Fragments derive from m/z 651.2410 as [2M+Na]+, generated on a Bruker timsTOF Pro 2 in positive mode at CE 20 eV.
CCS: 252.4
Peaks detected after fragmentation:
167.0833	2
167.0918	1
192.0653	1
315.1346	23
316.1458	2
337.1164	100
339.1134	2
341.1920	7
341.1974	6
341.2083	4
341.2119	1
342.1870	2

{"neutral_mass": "314.1267", "formula": "C17H18N2O4", "fragments": "337.1164 C17H18N2NaO4+", "groups": "carboxylic acid; amide; benzene ring; pyridine", "smiles": "CCOc1ncccc1C(=O)NC(CC(=O)O)c1ccccc1", "name": "3-[(2-ethoxypyridin-3-yl)formamido]-3-phenylpropanoic acid"}
